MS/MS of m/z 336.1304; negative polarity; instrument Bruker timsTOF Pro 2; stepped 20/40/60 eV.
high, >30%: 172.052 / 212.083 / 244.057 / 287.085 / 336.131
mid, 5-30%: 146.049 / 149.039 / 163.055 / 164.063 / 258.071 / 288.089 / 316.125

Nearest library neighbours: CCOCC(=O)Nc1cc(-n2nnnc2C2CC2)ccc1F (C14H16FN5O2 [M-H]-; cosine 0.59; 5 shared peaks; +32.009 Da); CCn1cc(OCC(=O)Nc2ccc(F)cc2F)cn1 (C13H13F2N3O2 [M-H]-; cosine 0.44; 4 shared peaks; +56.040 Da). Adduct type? [M-H]-. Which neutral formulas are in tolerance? C9H20ClN9O3 (-0.3 ppm), C15H20FN5OS (+1.2 ppm), C10H20F5N5S (+5.1 ppm); 47 CHNOPSFCl formulas within 10 ppm. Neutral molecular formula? C15H20FN5OS. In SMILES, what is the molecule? CCSC(C(=O)Nc1cc(-n2nnnc2C)ccc1F)C(C)C.
